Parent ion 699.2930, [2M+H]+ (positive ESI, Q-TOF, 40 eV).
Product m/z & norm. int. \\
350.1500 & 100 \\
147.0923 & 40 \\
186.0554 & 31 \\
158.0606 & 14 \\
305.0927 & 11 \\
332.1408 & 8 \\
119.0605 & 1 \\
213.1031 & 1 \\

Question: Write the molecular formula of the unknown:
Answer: C20H19N3O3
Question: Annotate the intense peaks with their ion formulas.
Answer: 350.1500 C20H20N3O3+, 186.0554 C11H8NO2+, 147.0923 C9H11N2+
Question: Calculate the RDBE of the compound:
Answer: 13
Question: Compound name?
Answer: N-[3-(ethylcarbamoyl)phenyl]-6-methoxyquinoline-2-carboxamide
Question: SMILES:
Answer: CCNC(=O)c1cccc(NC(=O)c2ccc3cc(OC)ccc3n2)c1
